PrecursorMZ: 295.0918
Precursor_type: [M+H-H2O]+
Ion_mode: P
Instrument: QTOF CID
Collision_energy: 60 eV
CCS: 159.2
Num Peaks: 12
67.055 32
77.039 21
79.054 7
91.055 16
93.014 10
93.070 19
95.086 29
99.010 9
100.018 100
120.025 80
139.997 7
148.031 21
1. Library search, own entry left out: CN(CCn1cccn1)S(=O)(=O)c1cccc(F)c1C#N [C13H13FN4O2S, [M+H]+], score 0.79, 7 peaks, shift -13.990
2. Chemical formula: C14H17FN2O3S
3. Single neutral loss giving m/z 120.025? C7H13NO2S
4. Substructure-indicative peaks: 77.039 = phenyl
5. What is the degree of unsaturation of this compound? 7
6. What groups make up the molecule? alcohol, nitrile, sulfonamide, benzene ring, aryl fluoride
7. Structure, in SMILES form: S(=O)(=O)(NC1CCCC1(C)CO)c1cccc(F)c1C#N
